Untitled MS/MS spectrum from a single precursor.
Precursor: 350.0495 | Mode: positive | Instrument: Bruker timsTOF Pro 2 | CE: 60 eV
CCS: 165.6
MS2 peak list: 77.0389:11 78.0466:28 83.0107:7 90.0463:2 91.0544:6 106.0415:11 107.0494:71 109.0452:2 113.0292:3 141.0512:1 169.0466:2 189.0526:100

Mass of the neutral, [M+H]+ basis: 350.0495 - 1.0073 = 349.0422 Da
Elemental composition C14H14F3NO2S2 (+1.2 ppm, RDBE 7), picked from 112 formulas within 10 ppm.
Can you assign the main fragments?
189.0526 C9H8F3O+, loss of C5H7NOS2
107.0494 C7H7O+, loss of C7H8F3NOS2; hydroxybenzyl
106.0415 C7H6O+, loss of C7H9F3NOS2
91.0544 C7H7+, loss of C7H8F3NO2S2; benzyl/tropylium
83.0107 C2H2F3+, loss of C12H13NO2S2
78.0466 C6H6+, loss of C8H9F3NO2S2
77.0389 C6H5+, loss of C8H10F3NO2S2; phenyl
Fragment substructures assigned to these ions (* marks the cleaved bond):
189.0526 *Cc1ccc(OCC(F)(F)F)cc1
91.0544 *Cc1ccc(*)cc1
83.0107 *CC(F)(F)F
78.0466 *c1ccc(*)cc1
What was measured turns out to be c1(C)nc(CS(=O)Cc2ccc(OCC(F)(F)F)cc2)cs1, i.e. C14H14F3NO2S2.
